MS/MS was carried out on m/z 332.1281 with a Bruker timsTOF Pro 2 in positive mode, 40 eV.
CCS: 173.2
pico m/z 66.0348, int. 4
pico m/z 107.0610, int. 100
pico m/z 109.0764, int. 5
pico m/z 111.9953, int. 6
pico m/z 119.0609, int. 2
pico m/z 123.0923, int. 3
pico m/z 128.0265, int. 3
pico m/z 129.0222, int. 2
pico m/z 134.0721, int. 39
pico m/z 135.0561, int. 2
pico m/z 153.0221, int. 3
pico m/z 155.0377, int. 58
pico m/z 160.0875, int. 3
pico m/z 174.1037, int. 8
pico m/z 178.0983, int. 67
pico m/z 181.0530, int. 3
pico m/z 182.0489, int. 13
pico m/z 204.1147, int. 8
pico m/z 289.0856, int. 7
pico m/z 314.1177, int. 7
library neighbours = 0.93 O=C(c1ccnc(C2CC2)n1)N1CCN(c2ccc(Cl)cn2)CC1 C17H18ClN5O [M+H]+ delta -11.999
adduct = [M+H]+
candidate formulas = C11H15F2N7O3 (+1.1 ppm), C16H18ClN5O (+2.5 ppm), C15H23Cl2N3O (-3.0 ppm), C13H28Cl2NO2P (-8.0 ppm); 60 CHNOPSFCl formulas within 10 ppm
formula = C16H18ClN5O
neutral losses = H2O (water) to 314.1177
smiles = Cc1cc(C(=O)N2CCN(c3ccc(Cl)cn3)CC2)nc(C)n1
